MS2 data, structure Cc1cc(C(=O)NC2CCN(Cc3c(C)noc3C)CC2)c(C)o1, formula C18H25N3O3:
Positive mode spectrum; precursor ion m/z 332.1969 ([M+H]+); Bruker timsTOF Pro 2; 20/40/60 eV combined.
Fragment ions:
68.050 44 C4H6N+
81.034 5 C5H5O+
82.065 6 C5H8N+
84.081 7 C5H10N+
110.060 78 C6H8NO+
123.044 80 C7H7O2+
193.134 3 C11H17N2O+
206.118 3 C12H16NO2+
223.145 61 C12H19N2O2+
332.197 100 C18H26N3O3+
Ion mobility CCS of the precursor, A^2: 181.9
